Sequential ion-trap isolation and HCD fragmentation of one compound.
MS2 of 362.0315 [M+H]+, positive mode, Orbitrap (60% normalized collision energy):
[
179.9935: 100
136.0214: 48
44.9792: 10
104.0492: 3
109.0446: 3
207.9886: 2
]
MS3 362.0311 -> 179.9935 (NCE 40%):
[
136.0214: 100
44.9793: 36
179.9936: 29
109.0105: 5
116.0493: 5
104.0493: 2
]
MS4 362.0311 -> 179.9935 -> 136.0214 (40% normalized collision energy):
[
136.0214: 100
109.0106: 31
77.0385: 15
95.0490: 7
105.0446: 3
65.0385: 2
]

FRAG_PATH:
C17H13FNO3S2+ -(C9H7FO3)-> C8H6NS2+ -(CS)-> C7H6NS+
FORMULA: C17H12FNO3S2
SMILES: O=C(CSc1nc2ccccc2s1)OCC(=O)c1ccc(F)cc1
